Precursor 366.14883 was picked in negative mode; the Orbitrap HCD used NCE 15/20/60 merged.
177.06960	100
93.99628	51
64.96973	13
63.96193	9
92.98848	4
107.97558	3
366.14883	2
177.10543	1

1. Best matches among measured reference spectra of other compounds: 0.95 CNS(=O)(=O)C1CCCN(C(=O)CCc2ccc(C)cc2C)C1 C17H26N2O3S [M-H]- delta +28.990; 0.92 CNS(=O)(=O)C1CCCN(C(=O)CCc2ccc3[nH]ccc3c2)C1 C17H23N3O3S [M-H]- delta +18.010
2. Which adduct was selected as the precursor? [M-H]-
3. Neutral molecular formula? C17H25N3O4S
4. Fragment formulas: 177.06960 C6H13N2O2S-; 93.99628 CH4NO2S-; 92.98848 CH3NO2S-; 64.96973 HO2S-; 63.96193 O2S-
5. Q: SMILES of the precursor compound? CNS(=O)(=O)C1CCN(C(=O)NC2COc3c(C)cccc3C2)CC1
